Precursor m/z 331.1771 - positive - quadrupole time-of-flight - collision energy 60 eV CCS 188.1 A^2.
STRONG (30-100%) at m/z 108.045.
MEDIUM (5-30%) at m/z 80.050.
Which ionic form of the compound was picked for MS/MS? [M+H]+. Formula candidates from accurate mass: C11H28Cl2N6O (-1.0 ppm), C17H22N4O3 (+1.9 ppm), C12H28FN2O5P (-6.6 ppm); 38 CHNOPSFCl formulas within 10 ppm. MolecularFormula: C17H22N4O3. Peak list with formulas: 108.045 C6H6NO+, 80.050 C5H6N+. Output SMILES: Cn1ccc(C(=O)NCC2CC(c3nc(C4CC4)no3)CC2O)c1.
